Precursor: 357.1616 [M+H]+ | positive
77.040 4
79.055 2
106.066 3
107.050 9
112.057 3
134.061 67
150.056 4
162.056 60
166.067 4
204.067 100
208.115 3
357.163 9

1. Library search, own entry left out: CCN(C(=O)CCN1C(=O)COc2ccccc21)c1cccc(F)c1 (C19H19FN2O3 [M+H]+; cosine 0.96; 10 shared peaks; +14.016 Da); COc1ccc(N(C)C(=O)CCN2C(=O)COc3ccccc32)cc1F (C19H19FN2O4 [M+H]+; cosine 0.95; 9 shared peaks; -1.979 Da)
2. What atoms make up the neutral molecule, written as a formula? C20H21FN2O3
3. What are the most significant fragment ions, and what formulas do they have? 204.067 C11H10NO3+, 166.067 C9H9FNO+
4. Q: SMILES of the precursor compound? CC(C)N(C(=O)CCN1C(=O)COc2ccccc21)c1ccc(F)cc1
5. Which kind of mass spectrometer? Bruker timsTOF Pro 2
6. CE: stepped 20/40/60 eV
7. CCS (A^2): 183.9
